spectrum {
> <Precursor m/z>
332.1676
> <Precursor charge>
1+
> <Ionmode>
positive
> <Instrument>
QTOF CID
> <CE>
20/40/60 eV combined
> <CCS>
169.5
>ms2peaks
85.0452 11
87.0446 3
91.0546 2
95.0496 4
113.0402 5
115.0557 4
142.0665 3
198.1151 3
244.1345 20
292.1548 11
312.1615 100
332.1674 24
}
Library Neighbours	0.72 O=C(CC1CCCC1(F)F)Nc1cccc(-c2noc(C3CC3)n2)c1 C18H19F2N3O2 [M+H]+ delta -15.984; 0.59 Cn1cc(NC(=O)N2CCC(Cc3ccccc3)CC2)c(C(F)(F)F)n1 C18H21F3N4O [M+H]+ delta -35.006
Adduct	[M+H]+
Neutral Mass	331.1595
Candidate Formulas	C16H23F2NO4 (+2.4 ppm), C15H21N7S (+7.3 ppm), C14H23ClFN5O (+8.5 ppm); 39 CHNOPSFCl formulas within 10 ppm
Formula	C16H23F2NO4
Name	(2R,5S)-5-{1-[1-(1,1-difluoroethyl)cyclopropanecarbonyl]piperidin-4-yl}oxolane-2-carboxylic acid
Smiles	CC(F)(F)C1(C(=O)N2CCC(C3CCC(C(=O)O)O3)CC2)CC1
